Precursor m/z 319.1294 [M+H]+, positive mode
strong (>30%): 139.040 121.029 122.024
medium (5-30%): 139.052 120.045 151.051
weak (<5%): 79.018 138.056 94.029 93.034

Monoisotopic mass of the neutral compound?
318.1216
From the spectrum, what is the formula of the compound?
C16H18N2O5
Which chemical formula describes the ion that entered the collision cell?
C16H19N2O5+
How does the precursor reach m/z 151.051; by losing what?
C9H12O3
What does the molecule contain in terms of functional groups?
carboxylic acid; amide; pyridine; furan
Compound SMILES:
Cc1oc(CNC(=O)c2ccc(OC(C)C)nc2)cc1C(=O)O
Instrument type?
Bruker timsTOF Pro 2
Which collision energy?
40 eV
Collision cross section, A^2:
188.4
